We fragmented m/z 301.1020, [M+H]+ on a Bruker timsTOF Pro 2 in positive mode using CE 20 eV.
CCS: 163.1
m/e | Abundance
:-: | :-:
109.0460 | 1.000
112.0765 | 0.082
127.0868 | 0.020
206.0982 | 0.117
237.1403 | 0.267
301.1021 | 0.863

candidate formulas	C13H17FN2O3S (+1.1 ppm), C16H13F5 (+3.3 ppm), C11H21ClO7 (-9.5 ppm); 48 CHNOPSFCl formulas within 10 ppm
formula	C13H17FN2O3S
diagnostic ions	109.0460 = fluorobenzyl
groups	lactam, sulfonamide, benzene ring, aryl fluoride
smiles	CN1CC(NS(=O)(=O)Cc2cccc(F)c2)CCC1=O
